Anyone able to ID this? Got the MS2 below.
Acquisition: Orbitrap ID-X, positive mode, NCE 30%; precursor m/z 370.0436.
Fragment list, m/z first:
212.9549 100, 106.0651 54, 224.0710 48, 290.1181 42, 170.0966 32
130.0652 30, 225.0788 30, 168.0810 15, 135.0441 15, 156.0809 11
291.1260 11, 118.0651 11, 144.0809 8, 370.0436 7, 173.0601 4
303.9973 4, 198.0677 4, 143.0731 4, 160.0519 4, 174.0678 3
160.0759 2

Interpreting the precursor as [M+H]+ gives M = 370.0436 - 1.0073, i.e. 369.0363 Da.
The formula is C19H16BrNO2 (-0.3 ppm, RDBE 12).
With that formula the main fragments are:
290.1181 C19H16NO2+, loss of hydrogen bromide (BrH)
225.0788 C14H11NO2+, loss of C5H6Br
224.0710 C14H10NO2+, loss of C5H7Br
212.9549 C8H6BrO2+, loss of C11H11N
170.0966 C12H12N+, loss of C7H5BrO2
168.0810 C12H10N+, loss of C7H7BrO2
135.0441 C8H7O2+, loss of C11H10BrN
130.0652 C9H8N+, loss of C10H9BrO2
106.0651 C7H8N+, loss of C12H9BrO2
Pieces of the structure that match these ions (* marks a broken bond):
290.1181 *c1cc2c(cc1C1Nc3ccccc3C3C=CCC31)OCO2
212.9549 *C(*)c1cc2c(cc1Br)OCO2
170.0966 *C1Nc2ccccc2C2C=CCC12
168.0810 *C1Nc2ccccc2C2C=CCC12
Class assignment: Quinolines and derivatives / Hydroquinolines
Formula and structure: C19H16BrNO2; Brc1cc2c(cc1C1Nc3ccccc3C3C=CCC31)OCO2
